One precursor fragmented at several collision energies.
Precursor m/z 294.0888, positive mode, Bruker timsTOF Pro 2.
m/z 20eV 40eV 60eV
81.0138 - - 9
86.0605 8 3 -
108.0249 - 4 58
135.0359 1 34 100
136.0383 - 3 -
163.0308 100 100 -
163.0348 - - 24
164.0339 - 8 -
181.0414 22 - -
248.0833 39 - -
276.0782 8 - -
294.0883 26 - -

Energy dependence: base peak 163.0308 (C8H4FN2O+) at low CE -> 135.0359 (C7H4FN2+) at high CE.
ADDUCT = [M+H]+
FRAGMENTS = 248.0833 C12H11FN3O2+, 163.0308 C8H4FN2O+, 135.0359 C7H4FN2+
FORMULA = C13H12FN3O4
NAME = 4-(6-fluoro-1H-1,3-benzodiazole-4-carbonyl)morpholine-3-carboxylic acid
SMILES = O=C(O)C1COCCN1C(=O)c1cc(F)cc2[nH]cnc12
